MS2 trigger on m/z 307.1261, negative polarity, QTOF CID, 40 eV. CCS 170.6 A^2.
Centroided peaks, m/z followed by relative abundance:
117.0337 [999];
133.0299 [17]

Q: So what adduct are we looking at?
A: [M-H]-
Q: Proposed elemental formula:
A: C16H18F2N2O2
Q: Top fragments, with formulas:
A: 117.0337 C8H5O-
Q: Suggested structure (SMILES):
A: O=C(NCC1CCCN1CC(F)F)c1coc2ccccc12
